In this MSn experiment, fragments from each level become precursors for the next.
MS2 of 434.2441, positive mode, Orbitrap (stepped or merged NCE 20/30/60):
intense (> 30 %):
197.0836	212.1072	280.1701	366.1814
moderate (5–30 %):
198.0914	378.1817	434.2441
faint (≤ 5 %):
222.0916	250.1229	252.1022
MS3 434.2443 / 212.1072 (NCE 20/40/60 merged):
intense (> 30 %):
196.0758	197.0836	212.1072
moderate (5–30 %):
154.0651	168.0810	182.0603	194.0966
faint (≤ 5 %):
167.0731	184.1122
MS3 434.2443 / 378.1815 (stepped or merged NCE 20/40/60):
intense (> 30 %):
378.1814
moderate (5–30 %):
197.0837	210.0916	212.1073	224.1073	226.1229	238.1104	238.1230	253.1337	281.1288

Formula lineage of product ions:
C26H32N3O3+, minus C12H18N2O2 gives C14H14NO+
C26H32N3O3+, minus C4H8 gives C22H24N3O3+
Adduct	[M+H]+
Formula	C26H31N3O3
Class	1-benzopyrans
Smiles	C=CC(C)(C)c1[nH]c2cc3c(cc2c1CC1NC(=O)C2CCCN2C1=O)C=CC(C)(C)O3
Name	Asperversiamide F
